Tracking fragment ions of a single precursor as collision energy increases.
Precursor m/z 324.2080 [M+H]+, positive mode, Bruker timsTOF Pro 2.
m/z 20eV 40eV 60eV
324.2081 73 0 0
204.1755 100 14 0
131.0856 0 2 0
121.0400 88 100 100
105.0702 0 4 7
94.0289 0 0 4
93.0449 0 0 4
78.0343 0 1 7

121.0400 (C6H5N2O+) becomes the base peak at high energy, while 204.1755 (C14H22N+) holds that role at low energy.
- State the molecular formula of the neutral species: C20H25N3O
- What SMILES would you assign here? Cc1ccc(CCC2CCN(C(=O)Nc3cccnc3)CC2)cc1
